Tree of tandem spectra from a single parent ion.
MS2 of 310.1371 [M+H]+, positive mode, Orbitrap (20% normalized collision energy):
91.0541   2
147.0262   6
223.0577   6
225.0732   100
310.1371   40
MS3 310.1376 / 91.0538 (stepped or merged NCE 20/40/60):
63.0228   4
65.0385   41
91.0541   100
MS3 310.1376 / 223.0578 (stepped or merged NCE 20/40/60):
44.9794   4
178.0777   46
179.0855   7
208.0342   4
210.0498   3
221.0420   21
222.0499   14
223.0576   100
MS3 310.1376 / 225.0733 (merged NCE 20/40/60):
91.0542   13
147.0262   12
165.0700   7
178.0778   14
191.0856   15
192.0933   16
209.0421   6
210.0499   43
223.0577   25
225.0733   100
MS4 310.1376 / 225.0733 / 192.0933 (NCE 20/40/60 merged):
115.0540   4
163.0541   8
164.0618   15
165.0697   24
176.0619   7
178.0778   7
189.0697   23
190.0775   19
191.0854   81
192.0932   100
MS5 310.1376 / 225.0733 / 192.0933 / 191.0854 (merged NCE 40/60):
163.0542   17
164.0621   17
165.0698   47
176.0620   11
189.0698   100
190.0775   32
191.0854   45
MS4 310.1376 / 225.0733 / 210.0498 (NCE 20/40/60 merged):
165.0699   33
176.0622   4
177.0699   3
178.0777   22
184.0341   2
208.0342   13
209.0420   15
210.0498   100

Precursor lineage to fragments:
C18H20N3S+, minus C11H13N3S gives C7H7+
C18H20N3S+, minus C3H9N3 gives C15H11S+
C18H20N3S+, minus C3H7N3 gives C15H13S+, minus HS gives C15H12+, minus H gives C15H11+
C18H20N3S+, minus C3H7N3 gives C15H13S+, minus CH3 gives C14H10S+
Provide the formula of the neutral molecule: C18H19N3S. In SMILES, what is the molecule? c1ccc2c(c1)CSc1ccccc1C2CNC1=NCCN1.
